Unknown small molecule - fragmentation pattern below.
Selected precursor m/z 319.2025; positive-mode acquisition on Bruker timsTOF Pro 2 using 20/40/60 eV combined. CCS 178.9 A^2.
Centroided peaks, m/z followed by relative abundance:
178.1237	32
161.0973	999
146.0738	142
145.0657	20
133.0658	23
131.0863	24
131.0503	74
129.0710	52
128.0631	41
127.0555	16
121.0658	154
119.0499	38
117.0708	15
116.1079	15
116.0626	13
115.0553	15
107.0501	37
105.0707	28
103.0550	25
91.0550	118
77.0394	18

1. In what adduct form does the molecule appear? [M+H]+
2. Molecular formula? C18H26N2O3
3. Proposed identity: 3-[cyclopropyl(4-methoxyphenyl)methyl]-1-[(oxan-3-yl)methyl]urea
4. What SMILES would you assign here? C1(C(NC(=O)NCC2CCCOC2)c2ccc(OC)cc2)CC1
